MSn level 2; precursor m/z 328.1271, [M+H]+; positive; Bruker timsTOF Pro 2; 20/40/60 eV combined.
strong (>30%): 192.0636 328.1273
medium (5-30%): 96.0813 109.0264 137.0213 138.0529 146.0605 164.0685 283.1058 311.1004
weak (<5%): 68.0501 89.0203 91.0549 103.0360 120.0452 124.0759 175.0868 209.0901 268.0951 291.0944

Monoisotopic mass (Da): 327.1195
Formula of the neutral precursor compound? C15H16F3N3O2
Which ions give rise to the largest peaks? 311.1004 C15H14F3N2O2+, 283.1058 C14H14F3N2O+, 192.0636 C8H9F3NO+, 164.0685 C7H9F3N+, 146.0605 C9H8NO+, 138.0529 C5H7F3N+, 137.0213 C5H4F3O+, 109.0264 C4H4F3+
Substance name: (3S,4S)-1-[2-(2-cyanophenoxy)ethyl]-4-(trifluoromethyl)pyrrolidine-3-carboxamide
Structure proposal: N#Cc1ccccc1OCCN1CC(C(N)=O)C(C(F)(F)F)C1
